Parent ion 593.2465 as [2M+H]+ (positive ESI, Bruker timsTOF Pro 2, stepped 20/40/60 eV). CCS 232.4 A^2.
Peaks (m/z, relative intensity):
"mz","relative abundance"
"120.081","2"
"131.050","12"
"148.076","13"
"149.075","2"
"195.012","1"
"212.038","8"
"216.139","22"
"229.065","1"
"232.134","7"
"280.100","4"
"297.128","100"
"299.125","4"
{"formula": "C14H20N2O3S", "fragments": "216.139 C14H18NO+; 148.076 C9H10NO+; 131.050 C9H7O+", "groups": "amide; sulfonamide; benzene ring", "smiles": "c1c(C(=O)NCC2CCC2)c(C)cc(C)c1S(N)(=O)=O"}
